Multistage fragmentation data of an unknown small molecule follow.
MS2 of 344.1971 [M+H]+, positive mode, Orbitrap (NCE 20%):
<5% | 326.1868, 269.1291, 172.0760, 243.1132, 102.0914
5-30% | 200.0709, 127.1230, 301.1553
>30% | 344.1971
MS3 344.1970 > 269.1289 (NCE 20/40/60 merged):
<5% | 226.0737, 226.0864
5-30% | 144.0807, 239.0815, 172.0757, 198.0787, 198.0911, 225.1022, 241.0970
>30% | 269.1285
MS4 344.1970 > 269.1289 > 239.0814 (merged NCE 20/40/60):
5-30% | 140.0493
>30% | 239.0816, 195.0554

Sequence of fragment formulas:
C19H26N3O3+ -(C3H9NO)-> C16H17N2O2+ -(C2H6)-> C14H11N2O2+
Chemical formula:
C19H25N3O3
Proposed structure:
Cc1c(C(=O)N2CCN(CC(C)O)CC2)c2ccccc2n(C)c1=O
